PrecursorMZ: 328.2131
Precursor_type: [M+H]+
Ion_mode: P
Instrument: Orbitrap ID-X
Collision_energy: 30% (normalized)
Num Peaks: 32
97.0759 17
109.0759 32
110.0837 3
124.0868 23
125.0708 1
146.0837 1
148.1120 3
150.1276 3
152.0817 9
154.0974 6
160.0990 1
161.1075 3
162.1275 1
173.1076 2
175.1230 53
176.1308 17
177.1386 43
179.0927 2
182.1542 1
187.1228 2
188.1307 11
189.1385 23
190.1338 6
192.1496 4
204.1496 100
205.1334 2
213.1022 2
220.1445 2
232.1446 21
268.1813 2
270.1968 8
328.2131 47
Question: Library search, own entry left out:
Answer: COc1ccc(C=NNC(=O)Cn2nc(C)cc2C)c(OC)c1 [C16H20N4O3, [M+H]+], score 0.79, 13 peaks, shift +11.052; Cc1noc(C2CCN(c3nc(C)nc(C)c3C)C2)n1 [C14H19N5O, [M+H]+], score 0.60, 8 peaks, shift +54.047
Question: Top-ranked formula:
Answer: C18H25N5O
Question: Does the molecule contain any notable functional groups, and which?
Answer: amide; aniline nitrogen; benzene ring; pyrazole
Question: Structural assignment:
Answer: CCN(CC)c1ccc(C=NNC(=O)Cn2nc(C)cc2C)cc1
